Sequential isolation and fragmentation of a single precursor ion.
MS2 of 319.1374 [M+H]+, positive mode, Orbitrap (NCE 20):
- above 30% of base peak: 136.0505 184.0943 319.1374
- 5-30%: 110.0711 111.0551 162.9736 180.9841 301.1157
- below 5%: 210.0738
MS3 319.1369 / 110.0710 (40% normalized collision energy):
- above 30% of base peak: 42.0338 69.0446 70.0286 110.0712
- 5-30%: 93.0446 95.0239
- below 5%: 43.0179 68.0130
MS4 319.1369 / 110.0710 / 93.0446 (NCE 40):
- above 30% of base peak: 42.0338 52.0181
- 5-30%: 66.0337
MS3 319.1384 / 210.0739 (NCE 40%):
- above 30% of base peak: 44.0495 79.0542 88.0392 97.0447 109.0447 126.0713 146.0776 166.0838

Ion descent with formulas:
C13H18F3N4O2+, minus C8H10F3NO2 gives C5H8N3+, minus H3N gives C5H5N2+
C13H18F3N4O2+, minus C5H7N3 gives C8H11F3NO2+
Which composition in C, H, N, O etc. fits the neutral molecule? C13H17F3N4O2
SMILES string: Cc1nccc(NC(=O)N2CCCC(O)(C(F)(F)F)CC2)n1
